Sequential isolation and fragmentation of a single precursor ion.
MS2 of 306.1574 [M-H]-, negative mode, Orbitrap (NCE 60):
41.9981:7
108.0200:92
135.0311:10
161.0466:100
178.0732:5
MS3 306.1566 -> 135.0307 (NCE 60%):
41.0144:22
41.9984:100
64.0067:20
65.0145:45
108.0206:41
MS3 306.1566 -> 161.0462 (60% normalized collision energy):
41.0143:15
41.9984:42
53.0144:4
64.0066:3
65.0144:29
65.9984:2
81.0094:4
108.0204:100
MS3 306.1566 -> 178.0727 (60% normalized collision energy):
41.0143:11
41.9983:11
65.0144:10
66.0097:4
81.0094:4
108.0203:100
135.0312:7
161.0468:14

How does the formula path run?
C14H20N5O3- -(C9H17NO2)-> C5H3N4O-
C14H20N5O3- -(C7H15NO2)-> C7H5N4O-
C14H20N5O3- -(C7H12O2)-> C7H8N5O-
{"formula": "C14H21N5O3", "smiles": "[nH]1ccn2c(C(C)NC(=O)OC(C)CC(C)C)nnc2c1=O"}
